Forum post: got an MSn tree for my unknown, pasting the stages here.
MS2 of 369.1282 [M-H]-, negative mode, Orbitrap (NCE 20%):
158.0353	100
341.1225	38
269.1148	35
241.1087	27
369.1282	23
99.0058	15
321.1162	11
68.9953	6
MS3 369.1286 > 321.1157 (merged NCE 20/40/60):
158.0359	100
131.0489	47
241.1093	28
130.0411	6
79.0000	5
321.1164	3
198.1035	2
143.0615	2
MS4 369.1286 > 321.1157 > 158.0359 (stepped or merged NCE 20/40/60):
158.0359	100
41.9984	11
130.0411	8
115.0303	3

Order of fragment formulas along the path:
C15H16F3N6O2- -(FHN2)-> C15H15F2N4O2-
Write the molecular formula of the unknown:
C15H17F3N6O2
Any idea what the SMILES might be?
O=C(Nc1ccc(-n2cnnn2)cc1)N1CCCC(OCC(F)(F)F)C1
Name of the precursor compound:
N-[4-(1H-1,2,3,4-tetrazol-1-yl)phenyl]-3-(2,2,2-trifluoroethoxy)piperidine-1-carboxamide
